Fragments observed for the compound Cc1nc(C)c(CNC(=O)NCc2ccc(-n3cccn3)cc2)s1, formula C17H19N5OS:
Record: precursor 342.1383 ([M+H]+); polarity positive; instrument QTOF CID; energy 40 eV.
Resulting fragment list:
[
#1 mz:85.011 int:7
#2 mz:114.038 int:48
#3 mz:126.038 int:77
#4 mz:130.066 int:3
#5 mz:145.077 int:4
#6 mz:157.076 int:58
#7 mz:169.044 int:100
#8 mz:200.083 int:39
]
